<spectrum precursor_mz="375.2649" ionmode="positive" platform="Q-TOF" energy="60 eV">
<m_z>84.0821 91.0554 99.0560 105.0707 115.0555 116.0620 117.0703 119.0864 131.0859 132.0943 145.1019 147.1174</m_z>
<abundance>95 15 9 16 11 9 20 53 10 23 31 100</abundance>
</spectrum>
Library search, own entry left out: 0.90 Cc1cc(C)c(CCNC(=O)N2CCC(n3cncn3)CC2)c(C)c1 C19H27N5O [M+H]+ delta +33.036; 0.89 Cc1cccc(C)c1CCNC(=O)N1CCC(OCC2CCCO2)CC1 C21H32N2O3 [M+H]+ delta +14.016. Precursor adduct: [M+H]+. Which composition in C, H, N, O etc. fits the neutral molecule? C22H34N2O3. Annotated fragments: 147.1174 C11H15+, 145.1019 C11H13+, 132.0943 C10H12+, 119.0864 C9H11+, 84.0821 C5H10N+. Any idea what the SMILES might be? C1CCC(COC2CCN(C(=O)NCCc3c(C)cc(C)cc3C)CC2)O1.
